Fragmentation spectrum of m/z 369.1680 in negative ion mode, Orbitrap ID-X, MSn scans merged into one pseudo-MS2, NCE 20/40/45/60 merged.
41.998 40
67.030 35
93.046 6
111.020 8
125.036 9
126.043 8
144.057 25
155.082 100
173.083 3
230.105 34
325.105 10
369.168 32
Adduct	[M-H]-
Candidate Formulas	C18H22N6O3 (-0.2 ppm), C10H26N8O5S (+1.6 ppm), C23H27FOS (-3.8 ppm), C15H28F2N2O4S (+4.0 ppm); 36 CHNOPSFCl formulas within 5 ppm
Formula	C18H22N6O3
Diagnostic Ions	41.998 = cyanate
Smiles	CCC1(CC)NC(=O)N(CC(=O)NCc2ccnc(-n3ccnc3)c2)C1=O
